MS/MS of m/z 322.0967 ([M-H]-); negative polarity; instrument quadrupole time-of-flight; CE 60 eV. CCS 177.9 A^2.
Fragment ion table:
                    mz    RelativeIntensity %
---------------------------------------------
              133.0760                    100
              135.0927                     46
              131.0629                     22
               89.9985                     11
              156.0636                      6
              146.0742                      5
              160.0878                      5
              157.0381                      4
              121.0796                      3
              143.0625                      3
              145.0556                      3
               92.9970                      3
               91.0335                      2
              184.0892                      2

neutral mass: 323.1037
precursor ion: C15H17ClN3O3-
fragments: 135.0927 C8H11N2-, 133.0760 C8H9N2-, 89.9985 C5NO-
formula: C15H18ClN3O3
rdbe: 8
groups: amide; methoxy; pyrrolidine; furan; imidazole; aryl chloride
smiles: COC1CC(c2nc(C)c(C)[nH]2)N(C(=O)c2ccc(Cl)o2)C1
